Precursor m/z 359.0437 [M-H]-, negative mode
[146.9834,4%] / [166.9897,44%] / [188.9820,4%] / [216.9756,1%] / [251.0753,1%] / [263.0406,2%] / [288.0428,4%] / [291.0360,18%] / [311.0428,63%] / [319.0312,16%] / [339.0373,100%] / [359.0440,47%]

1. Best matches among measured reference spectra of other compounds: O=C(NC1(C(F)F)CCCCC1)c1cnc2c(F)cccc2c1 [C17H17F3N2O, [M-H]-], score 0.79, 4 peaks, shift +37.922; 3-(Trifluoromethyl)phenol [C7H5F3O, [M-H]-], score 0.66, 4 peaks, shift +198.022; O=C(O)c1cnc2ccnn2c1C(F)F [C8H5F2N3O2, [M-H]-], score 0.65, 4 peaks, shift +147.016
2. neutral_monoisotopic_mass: 360.0504
3. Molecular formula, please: C13H11F3N4O3S
4. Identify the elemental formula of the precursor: C13H10F3N4O3S-
5. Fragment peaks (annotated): 339.0373 C13H9F2N4O3S-, 291.0360 C12H8FN4O2S-, 166.9897 C4H2F3N2S-
6. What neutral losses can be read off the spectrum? FH (hydrogen fluoride) to 339.0373
7. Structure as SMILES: C(=O)(NCc1cccnc1OC)C(=O)Nc1nc(C(F)(F)F)cs1
8. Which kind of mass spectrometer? Bruker timsTOF Pro 2
9. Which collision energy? 20 eV
10. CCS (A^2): 182.1
